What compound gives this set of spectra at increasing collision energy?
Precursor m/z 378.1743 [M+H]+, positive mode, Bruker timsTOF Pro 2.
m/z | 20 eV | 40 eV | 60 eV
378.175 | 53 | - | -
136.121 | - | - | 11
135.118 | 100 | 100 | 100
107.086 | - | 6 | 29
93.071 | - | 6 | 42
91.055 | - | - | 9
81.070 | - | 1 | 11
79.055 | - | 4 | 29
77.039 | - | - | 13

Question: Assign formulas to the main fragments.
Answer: 135.118 C10H15+, 107.086 C8H11+, 93.071 C7H9+, 81.070 C6H9+, 79.055 C6H7+, 77.039 C6H5+
Question: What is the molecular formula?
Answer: C20H27NO4S
Question: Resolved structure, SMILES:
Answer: CC(Oc1ccc(S(C)(=O)=O)cc1)C(=O)NC12CC3CC(CC(C3)C1)C2
